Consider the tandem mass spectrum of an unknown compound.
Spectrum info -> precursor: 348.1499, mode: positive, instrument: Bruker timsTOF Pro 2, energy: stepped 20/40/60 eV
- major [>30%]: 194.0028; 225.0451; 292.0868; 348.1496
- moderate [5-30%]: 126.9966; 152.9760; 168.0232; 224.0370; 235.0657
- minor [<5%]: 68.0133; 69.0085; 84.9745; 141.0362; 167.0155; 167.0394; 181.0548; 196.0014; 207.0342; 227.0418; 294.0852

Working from [M+H]+: M = 348.1499 - 1.0073 = 347.1426 Da.
Elemental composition C16H21N5O2S (+3.0 ppm, RDBE 9), picked from 64 formulas within 10 ppm.
Interpreting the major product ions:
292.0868 C12H14N5O2S+, loss of butene (C4H8)
235.0657 C10H11N4OS+, loss of C6H11NO
Structural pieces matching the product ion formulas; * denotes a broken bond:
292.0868 *n1c(=O)n(C)c(=O)c2c(SCCCC#N)nc(C)nc21
Structure: Cc1nc(SCCCC#N)c2c(=O)n(C)c(=O)n(CC(C)C)c2n1 (C16H21N5O2S).
